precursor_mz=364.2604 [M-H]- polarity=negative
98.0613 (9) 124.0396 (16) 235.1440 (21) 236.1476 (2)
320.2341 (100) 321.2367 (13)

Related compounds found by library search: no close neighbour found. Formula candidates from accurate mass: C20H35N3O3 (-0.5 ppm), C15H36ClN7O (+1.9 ppm), C17H36FN3O4 (-3.6 ppm); 17 CHNOPSFCl formulas within 10 ppm. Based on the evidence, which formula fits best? C20H35N3O3. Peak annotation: 320.2341 C18H30N3O2-; 235.1440 C13H19N2O2-; 124.0396 C6H6NO2-; 98.0613 C5H8NO-. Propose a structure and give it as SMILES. CC(O)C(NC(=O)C1CC1)C(=O)NCC1(N2CCCCC2)CCCCC1. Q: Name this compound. 2-(cyclopropylformamido)-3-hydroxy-N-{[1-(piperidin-1-yl)cyclohexyl]methyl}butanamide. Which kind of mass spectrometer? Bruker timsTOF Pro 2. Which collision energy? 40 eV. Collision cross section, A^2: 194.7.
